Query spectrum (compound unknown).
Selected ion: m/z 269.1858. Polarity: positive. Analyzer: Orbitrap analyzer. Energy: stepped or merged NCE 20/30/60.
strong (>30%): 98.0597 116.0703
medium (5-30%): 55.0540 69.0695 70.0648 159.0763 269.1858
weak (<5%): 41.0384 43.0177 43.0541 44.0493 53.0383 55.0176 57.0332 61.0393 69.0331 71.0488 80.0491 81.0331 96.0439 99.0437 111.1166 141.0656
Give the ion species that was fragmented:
[M+H]+
What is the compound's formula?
C14H24N2O3
Groups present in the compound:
carboxylic acid, urea
SMILES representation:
CC(NC(=O)NC1CC(C(=O)O)C1)C1CCCCC1
